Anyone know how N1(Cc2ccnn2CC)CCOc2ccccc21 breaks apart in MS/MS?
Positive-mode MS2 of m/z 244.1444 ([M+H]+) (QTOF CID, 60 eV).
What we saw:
(65.0390 0.199)[C5H5+] (69.0450 0.071)[C3H5N2+] (77.0387 0.349)[C6H5+] (79.0544 0.044)[C6H7+] (81.0450 1.000)[C4H5N2+] (91.0544 0.087)[C7H7+] (92.0500 0.157)[C6H6N+] (93.0338 0.374)[C6H5O+] (95.0610 0.296)[C5H7N2+] (103.0546 0.076)[C8H7+] (105.0578 0.041)[C7H7N+] (106.0650 0.044)[C7H8N+] (107.0499 0.056)[C7H7O+] (120.0447 0.866)[C7H6NO+] (133.0525 0.090)[C8H7NO+] (148.0763 0.319)[C9H10NO+]
CCS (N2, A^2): 156.1
